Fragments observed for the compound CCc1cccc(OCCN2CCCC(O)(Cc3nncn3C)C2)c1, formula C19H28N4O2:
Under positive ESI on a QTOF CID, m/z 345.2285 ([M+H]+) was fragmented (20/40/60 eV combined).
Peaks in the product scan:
95.074 / 4 = C6H9N+
98.072 / 20 = C4H8N3+
98.097 / 3 = C6H12N+
108.081 / 6 = C7H10N+
122.097 / 3 = C8H12N+
123.105 / 4 = C8H13N+
126.092 / 33 = C7H12NO+
230.154 / 7 = C15H20NO+
244.170 / 29 = C16H22NO+
248.165 / 41 = C15H22NO2+
327.219 / 11 = C19H27N4O+
345.229 / 100 = C19H29N4O2+
